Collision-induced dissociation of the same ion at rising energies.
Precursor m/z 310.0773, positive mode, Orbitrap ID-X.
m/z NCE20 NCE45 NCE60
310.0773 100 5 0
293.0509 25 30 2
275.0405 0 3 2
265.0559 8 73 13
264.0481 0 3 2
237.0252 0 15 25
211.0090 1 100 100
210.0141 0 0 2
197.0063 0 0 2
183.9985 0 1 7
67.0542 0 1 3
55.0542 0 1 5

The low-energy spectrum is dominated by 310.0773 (C14H17ClN3OS+), the high-energy spectrum by 211.0090 (C9H8ClN2S+).
Q: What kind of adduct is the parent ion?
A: [M+H]+
Q: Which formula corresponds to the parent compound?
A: C14H16ClN3OS
Q: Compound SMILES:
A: Cc1cc(Cl)cc2sc(N3CCC(C(N)=O)CC3)nc12
